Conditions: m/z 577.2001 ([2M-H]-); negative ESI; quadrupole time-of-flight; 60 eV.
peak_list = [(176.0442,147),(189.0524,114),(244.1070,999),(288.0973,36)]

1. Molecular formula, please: C12H14F3N3O2
2. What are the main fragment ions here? 244.1070 C11H13F3N3-; 176.0442 C6H5F3N3-
3. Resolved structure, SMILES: Cc1nc(N2CCCC(C(=O)O)C2)cc(C(F)(F)F)n1
